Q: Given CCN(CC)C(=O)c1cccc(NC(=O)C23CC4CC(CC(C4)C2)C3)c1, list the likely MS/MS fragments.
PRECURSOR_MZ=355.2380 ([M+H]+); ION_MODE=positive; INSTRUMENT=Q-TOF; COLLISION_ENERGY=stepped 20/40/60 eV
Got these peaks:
peak_mz=355.2392, int=100, annotation=C22H31N2O2+
peak_mz=282.1499, int=83, annotation=C18H20NO2+
peak_mz=135.1175, int=72, annotation=C10H15+
peak_mz=93.0704, int=9, annotation=C7H9+
peak_mz=107.0860, int=8, annotation=C8H11+
peak_mz=79.0547, int=7, annotation=C6H7+
peak_mz=77.0390, int=3, annotation=C6H5+
peak_mz=91.0547, int=2
peak_mz=254.1550, int=2, annotation=C17H20NO+
peak_mz=81.0703, int=2, annotation=C6H9+
CCS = 197.2
